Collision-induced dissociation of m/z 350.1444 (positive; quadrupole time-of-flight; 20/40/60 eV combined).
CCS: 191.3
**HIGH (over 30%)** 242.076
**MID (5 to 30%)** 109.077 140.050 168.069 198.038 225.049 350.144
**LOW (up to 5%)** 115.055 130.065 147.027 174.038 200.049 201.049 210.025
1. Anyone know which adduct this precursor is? [M+H]+
2. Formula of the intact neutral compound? C19H19N5S
3. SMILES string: Cn1nccc1C(C)Nc1nc(C)nc2sc(-c3ccccc3)cc12
